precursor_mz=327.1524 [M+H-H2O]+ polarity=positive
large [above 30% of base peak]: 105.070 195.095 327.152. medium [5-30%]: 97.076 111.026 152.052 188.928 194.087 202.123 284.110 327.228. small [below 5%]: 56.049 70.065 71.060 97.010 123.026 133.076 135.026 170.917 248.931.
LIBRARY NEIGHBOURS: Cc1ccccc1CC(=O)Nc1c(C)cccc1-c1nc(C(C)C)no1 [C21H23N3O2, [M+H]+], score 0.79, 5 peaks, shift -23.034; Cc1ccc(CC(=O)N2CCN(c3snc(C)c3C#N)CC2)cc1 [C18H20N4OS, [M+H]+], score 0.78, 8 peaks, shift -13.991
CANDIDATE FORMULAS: C19H24N2O2S (-0.5 ppm), C18H26ClFO3 (+0.7 ppm), C9H22F2N8O2S (+0.7 ppm), C19H21F5 (-1.9 ppm), C15H27ClF2O4 (-2.6 ppm); 29 CHNOPSFCl formulas within 5 ppm
FORMULA: C19H24N2O2S
FRAGMENTS: 284.110 C17H18NOS+; 202.123 C13H16NO+; 195.095 C10H15N2S+; 194.087 C10H14N2S+; 152.052 C8H10NS+; 111.026 C6H7S+; 105.070 C8H9+; 97.076 C5H9N2+
SMILES: Cc1cccc(CC(=O)N2CCN(CC(O)c3cccs3)CC2)c1
INSTRUMENT: Orbitrap ID-X
COLLISION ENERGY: stepped or merged NCE 20/30/60
